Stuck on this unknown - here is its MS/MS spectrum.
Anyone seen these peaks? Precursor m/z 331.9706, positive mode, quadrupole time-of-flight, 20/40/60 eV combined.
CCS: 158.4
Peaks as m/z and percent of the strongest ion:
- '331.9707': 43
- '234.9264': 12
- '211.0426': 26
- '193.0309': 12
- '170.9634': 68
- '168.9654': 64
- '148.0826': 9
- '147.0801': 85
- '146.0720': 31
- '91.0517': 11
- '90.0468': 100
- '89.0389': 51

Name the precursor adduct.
[M+H]+
Give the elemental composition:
C10H10BrN3O3S
SMILES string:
c1c(S(=O)(=O)Nc2noc(C)n2)ccc(C)c1Br
